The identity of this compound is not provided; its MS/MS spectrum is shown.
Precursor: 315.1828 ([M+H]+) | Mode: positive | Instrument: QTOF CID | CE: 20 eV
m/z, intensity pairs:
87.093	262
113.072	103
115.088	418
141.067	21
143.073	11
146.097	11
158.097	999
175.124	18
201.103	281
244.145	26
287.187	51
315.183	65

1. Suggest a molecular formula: C17H22N4O2
2. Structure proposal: Cc1ccc2c(CCNC(=O)N3CCNC(=O)C3C)c[nH]c2c1
